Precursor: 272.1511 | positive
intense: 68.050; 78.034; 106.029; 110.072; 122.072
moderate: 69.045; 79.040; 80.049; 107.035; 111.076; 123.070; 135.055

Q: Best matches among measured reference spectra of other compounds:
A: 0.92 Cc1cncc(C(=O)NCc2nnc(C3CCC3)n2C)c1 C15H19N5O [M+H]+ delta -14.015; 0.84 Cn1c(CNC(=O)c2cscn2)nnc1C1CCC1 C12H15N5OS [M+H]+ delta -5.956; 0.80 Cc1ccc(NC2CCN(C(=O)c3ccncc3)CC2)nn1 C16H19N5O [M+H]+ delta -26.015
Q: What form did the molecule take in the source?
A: [M+H]+
Q: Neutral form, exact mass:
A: 271.1433
Q: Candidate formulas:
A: C14H17N5O (+1.9 ppm), C8H19F2N5O3 (-6.5 ppm), C11H23F2NO2S (+7.6 ppm), C8H22ClN5O3 (+10.0 ppm); 14 CHNOPSFCl formulas within 10 ppm
Q: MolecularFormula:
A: C14H17N5O
Q: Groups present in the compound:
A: amide, pyridine
Q: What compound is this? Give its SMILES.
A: c1(CNC(=O)c2ccncc2)nnc(C2CCC2)n1C
Q: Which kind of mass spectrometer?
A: Bruker timsTOF Pro 2
Q: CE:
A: 60 eV
Q: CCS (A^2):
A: 167.7
